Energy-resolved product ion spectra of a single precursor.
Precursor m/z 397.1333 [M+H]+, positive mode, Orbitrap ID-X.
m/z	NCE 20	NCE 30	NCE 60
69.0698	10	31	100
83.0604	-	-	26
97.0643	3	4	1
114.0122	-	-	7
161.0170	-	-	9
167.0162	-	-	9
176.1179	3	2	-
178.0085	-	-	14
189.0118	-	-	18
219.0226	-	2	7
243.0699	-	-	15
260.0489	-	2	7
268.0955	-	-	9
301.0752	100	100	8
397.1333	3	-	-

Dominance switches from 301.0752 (C14H13N4O2S+) to 69.0698 (C5H9+) across the collision energy range.
1. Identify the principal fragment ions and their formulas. 301.0752 C14H13N4O2S+, 243.0699 C12H11N4S+, 83.0604 C4H7N2+, 69.0698 C5H9+
2. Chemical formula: C20H20N4O3S
3. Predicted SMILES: n1c(C)cc(NC(=O)C2CCCC2)n1-c1nc(-c2ccc3c(c2)OCO3)cs1
